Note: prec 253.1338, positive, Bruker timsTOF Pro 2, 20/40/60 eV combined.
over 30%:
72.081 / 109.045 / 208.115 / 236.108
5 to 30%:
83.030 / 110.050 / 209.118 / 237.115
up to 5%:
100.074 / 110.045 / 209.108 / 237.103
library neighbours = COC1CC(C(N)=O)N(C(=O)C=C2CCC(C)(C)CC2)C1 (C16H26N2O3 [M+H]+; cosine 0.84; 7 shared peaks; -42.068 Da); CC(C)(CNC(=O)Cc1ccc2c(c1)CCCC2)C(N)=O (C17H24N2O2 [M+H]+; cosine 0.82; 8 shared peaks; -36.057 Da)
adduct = [M+H]+
neutral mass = 252.1274
formula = C13H17FN2O2
precursor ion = C13H18FN2O2+
fragments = 237.115 C13H16FNO2+, 236.108 C13H15FNO2+, 209.108 C11H14FN2O+, 208.115 C12H15FNO+, 109.045 C7H6F+, 100.074 C5H10NO+, 72.081 C4H10N+
smiles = CC(C)(CNC(=O)Cc1cccc(F)c1)C(N)=O
